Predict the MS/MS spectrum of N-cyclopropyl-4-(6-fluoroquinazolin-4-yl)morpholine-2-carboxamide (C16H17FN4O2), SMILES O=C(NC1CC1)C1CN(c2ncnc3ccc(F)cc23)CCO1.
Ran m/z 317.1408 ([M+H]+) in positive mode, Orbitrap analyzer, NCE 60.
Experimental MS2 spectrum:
strong (>30%): 163.067 176.062 [C9H7FN3+] 190.077 [C10H9FN3+] 232.088 [C12H11FN3O+]
medium (5-30%): 44.049 [C2H6N+] 147.035 [C8H4FN2+] 149.051 [C8H6FN2+] 188.062 [C10H7FN3+] 189.046 [C10H6FN2O+] 204.057 [C10H7FN3O+] 204.093 [C11H11FN3+]
weak (<5%): 165.046
